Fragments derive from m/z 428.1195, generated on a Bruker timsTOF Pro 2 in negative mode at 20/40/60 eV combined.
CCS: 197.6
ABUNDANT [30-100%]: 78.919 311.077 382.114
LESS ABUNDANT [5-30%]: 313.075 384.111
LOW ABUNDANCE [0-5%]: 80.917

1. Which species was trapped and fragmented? [M+HCOO]-
2. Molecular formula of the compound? C17H26BrN3O2
3. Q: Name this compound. N-[1-(3-bromophenyl)ethyl]-2-[(ethylcarbamoyl)amino]hexanamide
4. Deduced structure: CCCCC(NC(=O)NCC)C(=O)NC(C)c1cccc(Br)c1
